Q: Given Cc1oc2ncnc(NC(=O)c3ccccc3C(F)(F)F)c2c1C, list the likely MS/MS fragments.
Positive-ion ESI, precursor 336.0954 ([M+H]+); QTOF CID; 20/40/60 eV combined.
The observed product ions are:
Faint	296.0826 [C16H11FN3O2+], 120.0455, 95.0297, 92.0501, 165.0665
Moderate	147.0562, 316.0890 [C16H12F2N3O2+], 318.0847 [C16H11F3N3O+]
Intense	173.0218 [C8H4F3O+], 145.0269 [C7H4F3+], 336.0959 [C16H13F3N3O2+]
